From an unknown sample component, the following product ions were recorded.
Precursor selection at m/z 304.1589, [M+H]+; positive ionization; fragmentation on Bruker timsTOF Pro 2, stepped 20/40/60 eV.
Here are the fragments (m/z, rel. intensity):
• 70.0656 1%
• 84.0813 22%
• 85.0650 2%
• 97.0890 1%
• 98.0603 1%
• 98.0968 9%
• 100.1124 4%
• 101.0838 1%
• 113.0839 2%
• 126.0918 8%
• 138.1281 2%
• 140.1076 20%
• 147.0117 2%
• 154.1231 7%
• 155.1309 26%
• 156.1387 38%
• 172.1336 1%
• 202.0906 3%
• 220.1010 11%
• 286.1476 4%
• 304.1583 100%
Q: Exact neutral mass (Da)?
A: 303.1504
Q: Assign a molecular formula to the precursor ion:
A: C14H26NO4S+
Q: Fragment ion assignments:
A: 220.1010 C9H18NO3S+, 156.1387 C9H18NO+, 155.1309 C9H17NO+, 140.1076 C8H14NO+, 84.0813 C5H10N+
Q: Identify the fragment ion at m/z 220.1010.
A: C9H18NO3S+
Q: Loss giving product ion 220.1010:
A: C5H8O
Q: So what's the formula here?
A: C14H25NO4S
Q: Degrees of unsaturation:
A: 3
Q: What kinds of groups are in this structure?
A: amide
Q: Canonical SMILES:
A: CC1OCCC1S(=O)(=O)C(C)C(=O)N1CCCCCC1
